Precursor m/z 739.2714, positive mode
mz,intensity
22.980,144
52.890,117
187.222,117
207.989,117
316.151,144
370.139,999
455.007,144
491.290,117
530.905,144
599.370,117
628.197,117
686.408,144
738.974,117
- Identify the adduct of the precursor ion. [2M+H]+
- what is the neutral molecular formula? C20H20FN3OS
- Instrument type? Bruker timsTOF Pro 2
- Collision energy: 40 eV
- CCS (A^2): 265.8
